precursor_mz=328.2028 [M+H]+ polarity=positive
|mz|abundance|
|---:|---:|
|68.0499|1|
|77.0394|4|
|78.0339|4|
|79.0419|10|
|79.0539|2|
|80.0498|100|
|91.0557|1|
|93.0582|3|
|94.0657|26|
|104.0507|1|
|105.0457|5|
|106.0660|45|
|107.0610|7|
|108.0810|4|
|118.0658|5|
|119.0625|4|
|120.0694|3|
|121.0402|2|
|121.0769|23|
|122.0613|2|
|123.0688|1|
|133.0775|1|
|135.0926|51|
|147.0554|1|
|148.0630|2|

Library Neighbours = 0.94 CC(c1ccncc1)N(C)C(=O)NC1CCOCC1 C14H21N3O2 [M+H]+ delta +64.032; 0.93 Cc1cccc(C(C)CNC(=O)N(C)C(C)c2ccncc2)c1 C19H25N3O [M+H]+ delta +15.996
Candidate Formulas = C17H30NO3P (-2.5 ppm), C19H25N3O2 (+2.6 ppm), C18H30ClNO2 (-3.0 ppm), C16H29N3O2S (-7.7 ppm); 28 CHNOPSFCl formulas within 10 ppm
Formula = C19H25N3O2
Groups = urea; benzene ring; pyridine
Smiles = Cc1ccc(OC(C)CNC(=O)N(C)C(C)c2ccncc2)cc1
Instrument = Bruker timsTOF Pro 2
Collision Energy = 60 eV
Ccs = 176.6
